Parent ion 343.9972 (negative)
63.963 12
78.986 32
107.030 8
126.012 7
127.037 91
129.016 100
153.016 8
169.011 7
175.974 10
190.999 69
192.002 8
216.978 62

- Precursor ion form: [M-H]-
- Candidate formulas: C14H10ClF2NO3S (+2.0 ppm), C11H9Cl2F4N3O (-4.1 ppm), C15H5F2N3O3S (+7.3 ppm), C10H13Cl2NO8 (+7.7 ppm); 116 CHNOPSFCl formulas within 10 ppm
- Formula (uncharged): C14H10ClF2NO3S
- SMILES: O=C(CS(=O)(=O)c1ccc(F)c(F)c1)Nc1cccc(Cl)c1
- Instrument: Bruker timsTOF Pro 2
- Collision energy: 40 eV
- Collision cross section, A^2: 171.0
